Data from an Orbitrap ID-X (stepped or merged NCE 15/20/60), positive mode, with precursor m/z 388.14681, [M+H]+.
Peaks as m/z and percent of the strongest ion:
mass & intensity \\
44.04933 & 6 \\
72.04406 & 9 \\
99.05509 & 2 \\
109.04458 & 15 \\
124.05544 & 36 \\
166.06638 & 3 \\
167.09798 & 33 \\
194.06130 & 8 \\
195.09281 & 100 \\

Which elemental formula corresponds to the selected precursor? C20H20F2N3O3+. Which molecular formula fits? C20H19F2N3O3. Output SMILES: O=C(Cc1cccc(F)c1)NCC(=O)N1CCNC(=O)C1c1ccccc1F.
